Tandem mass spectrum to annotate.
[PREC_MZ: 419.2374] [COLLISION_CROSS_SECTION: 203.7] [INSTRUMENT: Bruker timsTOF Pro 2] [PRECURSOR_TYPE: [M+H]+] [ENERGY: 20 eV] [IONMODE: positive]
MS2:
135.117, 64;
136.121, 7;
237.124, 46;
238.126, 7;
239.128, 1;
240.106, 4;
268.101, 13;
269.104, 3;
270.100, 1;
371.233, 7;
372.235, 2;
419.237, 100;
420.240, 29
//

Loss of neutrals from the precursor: CH4S (methanethiol) to 371.233. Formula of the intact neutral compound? C23H34N2O3S. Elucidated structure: CSCCC(C(=O)NC12CC3CC(CC(C3)C1)C2)N1C(=O)C2CCCCC2C1=O. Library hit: N-(adamantan-1-yl)-2-(1,3-dioxo-octahydro-1H-isoindol-2-yl)-4-(methylsulfanyl)butanamide.
